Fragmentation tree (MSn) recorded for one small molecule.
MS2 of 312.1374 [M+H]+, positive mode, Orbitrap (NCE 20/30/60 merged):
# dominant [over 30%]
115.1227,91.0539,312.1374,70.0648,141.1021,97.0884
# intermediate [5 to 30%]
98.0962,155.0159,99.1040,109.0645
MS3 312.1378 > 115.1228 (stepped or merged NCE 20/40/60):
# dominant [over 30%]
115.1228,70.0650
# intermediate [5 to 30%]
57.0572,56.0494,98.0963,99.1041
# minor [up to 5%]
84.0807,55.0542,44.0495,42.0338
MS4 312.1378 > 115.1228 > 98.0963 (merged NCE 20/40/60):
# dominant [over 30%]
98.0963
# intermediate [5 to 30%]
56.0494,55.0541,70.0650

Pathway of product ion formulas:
C14H22N3O3S+ -(C8H7NO3S)-> C6H15N2+ -(H3N)-> C6H12N+
Which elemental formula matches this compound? C14H21N3O3S
What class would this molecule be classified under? Benzenoids > Benzene and substituted derivatives > Benzenesulfonamides
Structure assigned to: tolazamide
Predicted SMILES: Cc1ccc(S(=O)(=O)NC(=O)NN2CCCCCC2)cc1
